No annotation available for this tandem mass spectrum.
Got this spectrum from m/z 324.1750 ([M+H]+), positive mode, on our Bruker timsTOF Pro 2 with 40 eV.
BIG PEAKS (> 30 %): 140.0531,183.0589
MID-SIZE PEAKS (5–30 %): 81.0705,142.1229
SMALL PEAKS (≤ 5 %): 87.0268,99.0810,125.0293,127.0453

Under [M+H]+, neutral M equals 324.1750 - 1.0073 = 323.1677 Da.
Candidate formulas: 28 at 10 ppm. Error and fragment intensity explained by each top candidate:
C16H25N3O2S +3.0 ppm, 98%
C15H27ClFNO3 +4.3 ppm, 58%
C9H22FN9OS +7.8 ppm, 98%
Result: C16H25N3O2S (+3.0 ppm, RDBE 6). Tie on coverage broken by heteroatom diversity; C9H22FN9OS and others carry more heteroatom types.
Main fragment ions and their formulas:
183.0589 C8H11N2OS+, loss of C8H15NO
142.1229 C8H16NO+, loss of C8H10N2OS
140.0531 C7H10NS+, loss of C9H16N2O2
127.0453 C6H9NS+, loss of C10H17N2O2
99.0810 C6H11O+, loss of C10H15N3OS
81.0705 C6H9+, loss of C10H17N3O2S
Final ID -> CCc1cnc(CCNC(=O)N2CCOC3(CCCC3)C2)s1 | C16H25N3O2S
